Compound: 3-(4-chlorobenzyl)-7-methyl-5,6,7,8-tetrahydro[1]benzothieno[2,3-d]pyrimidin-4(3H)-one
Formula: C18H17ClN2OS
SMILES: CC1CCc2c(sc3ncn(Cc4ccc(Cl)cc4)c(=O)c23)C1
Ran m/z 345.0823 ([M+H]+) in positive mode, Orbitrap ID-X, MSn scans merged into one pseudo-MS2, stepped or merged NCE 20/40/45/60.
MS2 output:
345.083 31 C18H18ClN2OS+
219.059 2 C11H11N2OS+
125.015 100 C7H6Cl+
98.999 15
90.046 11 C7H6+
89.038 28 C7H5+
72.984 8
65.038 2
63.023 13
